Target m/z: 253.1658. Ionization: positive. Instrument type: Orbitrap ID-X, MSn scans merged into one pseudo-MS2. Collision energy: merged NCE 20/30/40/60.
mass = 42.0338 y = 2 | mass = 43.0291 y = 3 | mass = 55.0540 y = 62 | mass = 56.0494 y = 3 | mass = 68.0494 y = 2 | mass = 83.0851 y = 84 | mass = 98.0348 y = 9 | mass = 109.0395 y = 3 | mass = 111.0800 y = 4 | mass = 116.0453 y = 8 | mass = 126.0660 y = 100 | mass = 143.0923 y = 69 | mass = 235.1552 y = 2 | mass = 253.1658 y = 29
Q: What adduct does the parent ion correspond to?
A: [M+H]+
Q: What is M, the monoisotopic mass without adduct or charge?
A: 252.1586
Q: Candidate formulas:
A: C12H20N4O2 (-0.4 ppm), C7H21ClN8 (+3.0 ppm), C11H24O6 (+4.9 ppm), C9H21FN4O3 (-4.9 ppm)
Q: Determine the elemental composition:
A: C12H20N4O2
Q: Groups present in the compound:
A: amide
Q: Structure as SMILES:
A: O=C(NCCCc1n[nH]c(=O)[nH]1)C1CCCCC1
